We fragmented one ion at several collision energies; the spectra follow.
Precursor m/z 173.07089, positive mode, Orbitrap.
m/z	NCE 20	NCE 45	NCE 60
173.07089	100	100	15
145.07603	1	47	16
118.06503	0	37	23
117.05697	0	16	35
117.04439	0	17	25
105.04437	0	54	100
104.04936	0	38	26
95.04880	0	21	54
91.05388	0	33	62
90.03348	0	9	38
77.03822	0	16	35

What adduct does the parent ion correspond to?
[M+H-H2O]+
Top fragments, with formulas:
145.07603 C9H9N2+, 117.04439 C7H5N2+
Assigned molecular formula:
C10H10N2O2
Molecular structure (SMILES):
Cc1cc(C)n2ccc(C(=O)O)c2n1
